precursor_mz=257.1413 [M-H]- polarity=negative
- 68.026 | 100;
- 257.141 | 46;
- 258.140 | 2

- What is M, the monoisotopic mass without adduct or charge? 258.1481
- Which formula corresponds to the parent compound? C14H18N4O
- Give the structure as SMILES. c1cc(NC(=O)CC(C)n2cncn2)c(C)cc1C
- Name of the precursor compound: N-(2,4-dimethylphenyl)-3-(1H-1,2,4-triazol-1-yl)butanamide
- Which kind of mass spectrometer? Bruker timsTOF Pro 2
- Energy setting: 20 eV
- CCS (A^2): 165.1
